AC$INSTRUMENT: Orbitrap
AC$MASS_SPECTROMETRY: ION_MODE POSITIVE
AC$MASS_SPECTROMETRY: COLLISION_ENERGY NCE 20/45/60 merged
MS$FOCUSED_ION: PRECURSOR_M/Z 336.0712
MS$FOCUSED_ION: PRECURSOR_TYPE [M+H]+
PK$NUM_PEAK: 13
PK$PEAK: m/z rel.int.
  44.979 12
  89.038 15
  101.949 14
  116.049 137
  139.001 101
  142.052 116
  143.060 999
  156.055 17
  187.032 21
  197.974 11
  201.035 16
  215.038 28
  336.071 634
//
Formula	C17H10FN5S
Smiles	c1ccc(-c2nn3c(-c4cc5ccccc5[nH]4)nnc3s2)cc1F
